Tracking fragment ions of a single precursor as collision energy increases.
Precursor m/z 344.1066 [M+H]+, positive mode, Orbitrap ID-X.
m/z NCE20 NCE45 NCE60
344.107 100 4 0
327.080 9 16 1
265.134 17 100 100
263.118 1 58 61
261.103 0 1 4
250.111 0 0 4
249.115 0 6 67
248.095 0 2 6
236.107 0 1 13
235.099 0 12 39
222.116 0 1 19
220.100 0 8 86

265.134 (C17H17N2O+) becomes the base peak at high energy, while 344.107 (C17H18N3O3S+) holds that role at low energy.
Question: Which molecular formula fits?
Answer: C17H17N3O3S
Question: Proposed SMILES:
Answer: O=S(N)(=O)NCc1ccc(-c2ccnc3cc(OC)ccc23)cc1
Question: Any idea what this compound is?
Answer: Enpp-1-IN-1
